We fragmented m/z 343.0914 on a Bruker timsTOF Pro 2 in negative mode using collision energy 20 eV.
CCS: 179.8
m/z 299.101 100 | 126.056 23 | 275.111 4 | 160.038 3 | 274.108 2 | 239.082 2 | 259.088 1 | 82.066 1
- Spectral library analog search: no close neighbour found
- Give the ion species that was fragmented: [M-H]-
- Candidate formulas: C7H17ClF4N6O3 (0.0 ppm), C15H15F3N2O4 (+0.8 ppm), C13H15ClF2N6O (+6.6 ppm), C12H24O7S2 (+6.8 ppm), C13H14F6N2O2 (+7.9 ppm); 95 CHNOPSFCl formulas within 10 ppm
- Candidate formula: C15H15F3N2O4
- Composition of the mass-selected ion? C15H14F3N2O4-
- Interpreted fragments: 299.101 C14H14F3N2O2-, 160.038 C7H5F3N-, 126.056 C6H8NO2-
- Which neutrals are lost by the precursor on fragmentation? CO2 (carbon dioxide) to 299.101
- Any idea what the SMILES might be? CC(C(=O)O)C(=O)NC1CCN(c2ccccc2C(F)(F)F)C1=O
